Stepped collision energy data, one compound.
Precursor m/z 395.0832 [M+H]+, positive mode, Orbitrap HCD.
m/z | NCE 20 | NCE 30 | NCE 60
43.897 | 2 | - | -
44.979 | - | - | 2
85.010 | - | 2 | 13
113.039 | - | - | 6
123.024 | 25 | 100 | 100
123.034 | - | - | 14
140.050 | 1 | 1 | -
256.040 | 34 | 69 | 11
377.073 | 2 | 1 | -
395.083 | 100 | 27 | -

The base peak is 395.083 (C19H15F4N2OS+) when the collision energy is low and 123.024 (C7H4FO+) when it is high.
Fragment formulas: 256.040 C12H9F3NS+, 123.024 C7H4FO+
What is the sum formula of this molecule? C19H14F4N2OS
Write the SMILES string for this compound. O=C(NCCc1csc(-c2ccc(C(F)(F)F)cc2)n1)c1ccc(F)cc1
